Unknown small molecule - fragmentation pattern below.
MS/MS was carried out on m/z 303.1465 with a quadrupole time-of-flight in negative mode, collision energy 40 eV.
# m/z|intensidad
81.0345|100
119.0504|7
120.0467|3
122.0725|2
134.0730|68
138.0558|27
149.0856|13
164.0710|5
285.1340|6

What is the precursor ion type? [M-H]-. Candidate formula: C15H20N4O3. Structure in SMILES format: C(=O)(c1occc1C)N(C)CC1OCCC1c1nc(C)n[nH]1. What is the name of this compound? N,3-dimethyl-N-{[(2S,3S)-3-(3-methyl-1H-1,2,4-triazol-5-yl)oxolan-2-yl]methyl}furan-2-carboxamide.
